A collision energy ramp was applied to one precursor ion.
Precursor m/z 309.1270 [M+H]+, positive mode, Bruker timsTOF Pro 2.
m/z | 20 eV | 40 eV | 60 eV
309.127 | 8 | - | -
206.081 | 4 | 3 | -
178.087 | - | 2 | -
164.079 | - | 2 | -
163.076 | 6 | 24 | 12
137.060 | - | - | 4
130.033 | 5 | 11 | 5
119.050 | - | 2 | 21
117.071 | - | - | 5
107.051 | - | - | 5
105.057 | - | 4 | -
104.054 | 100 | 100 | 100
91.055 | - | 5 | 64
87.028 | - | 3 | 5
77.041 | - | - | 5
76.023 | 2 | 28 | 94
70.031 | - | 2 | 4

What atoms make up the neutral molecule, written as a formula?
C15H20N2O3S
Any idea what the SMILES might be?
O=C(NCCc1ccc2c(c1)OCCO2)N1CCSCC1
Compound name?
N-[2-(2,3-dihydro-1,4-benzodioxin-6-yl)ethyl]thiomorpholine-4-carboxamide
